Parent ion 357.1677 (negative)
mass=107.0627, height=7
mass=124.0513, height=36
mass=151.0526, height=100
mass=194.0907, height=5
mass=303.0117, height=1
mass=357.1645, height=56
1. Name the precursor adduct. [M-H]-
2. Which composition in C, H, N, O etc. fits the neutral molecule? C17H22N6O3
3. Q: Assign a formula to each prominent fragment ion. 151.0526 C7H7N2O2-, 124.0513 C5H6N3O-, 107.0627 C6H7N2-
4. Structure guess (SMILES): Cn1ccnc(NCC2CN(C(=O)c3n[nH]c4c3CCC4)CCO2)c1=O
5. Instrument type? Bruker timsTOF Pro 2
6. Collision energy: 20 eV
7. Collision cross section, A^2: 182.9
